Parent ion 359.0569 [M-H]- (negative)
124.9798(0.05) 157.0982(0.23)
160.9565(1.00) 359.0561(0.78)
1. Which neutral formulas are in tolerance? C13H20Cl2F2N2OS (+0.1 ppm), C15H18Cl2N2O4 (-0.5 ppm), C11H18F2N2O5S2 (+4.6 ppm), C17H13F5OS (+9.6 ppm); 142 CHNOPSFCl formulas within 10 ppm
2. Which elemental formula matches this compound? C15H18Cl2N2O4
3. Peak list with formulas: 160.9565 C6H3Cl2O-, 157.0982 C7H13N2O2-, 124.9798 C6H2ClO-
4. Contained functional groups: carboxylic acid; amide; tertiary amine; benzene ring; piperazine; aryl chloride
5. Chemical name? 2-{4-[2-(2,4-dichlorophenoxy)acetyl]piperazin-1-yl}propanoic acid
6. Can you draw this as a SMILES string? CC(C(=O)O)N1CCN(C(=O)COc2ccc(Cl)cc2Cl)CC1
7. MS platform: Bruker timsTOF Pro 2
8. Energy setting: stepped 20/40/60 eV
9. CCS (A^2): 194.8
